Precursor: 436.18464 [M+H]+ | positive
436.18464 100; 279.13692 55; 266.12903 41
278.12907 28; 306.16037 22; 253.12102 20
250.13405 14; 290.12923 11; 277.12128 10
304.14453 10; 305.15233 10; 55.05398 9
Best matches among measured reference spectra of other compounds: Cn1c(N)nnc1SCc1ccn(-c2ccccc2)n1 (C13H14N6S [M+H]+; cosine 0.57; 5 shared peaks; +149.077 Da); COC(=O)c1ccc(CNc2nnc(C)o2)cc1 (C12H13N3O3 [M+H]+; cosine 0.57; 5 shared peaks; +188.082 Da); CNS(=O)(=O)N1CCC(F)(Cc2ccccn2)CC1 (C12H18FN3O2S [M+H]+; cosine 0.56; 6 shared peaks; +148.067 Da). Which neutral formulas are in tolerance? C23H28F2NO3P (-0.3 ppm), C15H24F3N9OS (-0.7 ppm), C22H24F3N3O3 (+0.9 ppm), C18H23F2N9S (+1.9 ppm); 85 CHNOPSFCl formulas within 5 ppm. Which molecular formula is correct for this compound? C22H24F3N3O3. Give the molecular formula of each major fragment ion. 306.16037 C19H20N3O+, 278.12907 C17H16N3O+, 266.12903 C16H16N3O+. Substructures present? benzene ring; pyridine; imidazole; trifluoromethyl. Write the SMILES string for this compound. Cc1cc(-c2ccc3nc(C4CCOCC4)n(CCOC(F)(F)F)c3c2)cn(C)c1=O. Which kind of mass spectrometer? Orbitrap ID-X, MSn scans merged into one pseudo-MS2. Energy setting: stepped or merged NCE 20/40/60.
